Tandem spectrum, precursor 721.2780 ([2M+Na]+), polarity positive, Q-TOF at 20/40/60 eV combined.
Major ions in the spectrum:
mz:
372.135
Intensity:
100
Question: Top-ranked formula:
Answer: C17H23N3O3S
Question: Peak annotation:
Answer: 372.135 C17H23N3NaO3S+
